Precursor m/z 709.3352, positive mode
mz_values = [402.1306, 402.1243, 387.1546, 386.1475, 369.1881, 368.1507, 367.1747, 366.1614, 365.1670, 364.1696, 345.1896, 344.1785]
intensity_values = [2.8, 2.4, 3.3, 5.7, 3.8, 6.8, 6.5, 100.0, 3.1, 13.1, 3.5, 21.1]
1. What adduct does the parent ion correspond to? [2M+Na]+
2. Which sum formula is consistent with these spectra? C19H25N3OS
3. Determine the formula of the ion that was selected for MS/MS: C38H50N6NaO2S2+
4. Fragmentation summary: 366.1614 C19H25N3NaOS+
5. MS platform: Bruker timsTOF Pro 2
6. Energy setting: 20 eV
7. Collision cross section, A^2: 252.7
